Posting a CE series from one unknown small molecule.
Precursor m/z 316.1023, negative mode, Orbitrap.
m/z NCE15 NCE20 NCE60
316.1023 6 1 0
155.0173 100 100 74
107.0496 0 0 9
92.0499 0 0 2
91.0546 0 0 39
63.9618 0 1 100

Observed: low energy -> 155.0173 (C7H7O2S-) base peak; high energy -> 63.9618 (O2S-) base peak.
Question: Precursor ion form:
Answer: [M-H]-
Question: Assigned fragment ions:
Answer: 155.0173 C7H7O2S-; 91.0546 C7H7-; 63.9618 O2S-
Question: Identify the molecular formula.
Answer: C17H19NO3S
Question: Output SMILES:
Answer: Cc1ccc(S(=O)(=O)CCCC(=O)Nc2ccccc2)cc1
Question: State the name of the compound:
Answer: N-phenyl-4-tosylbutanamide
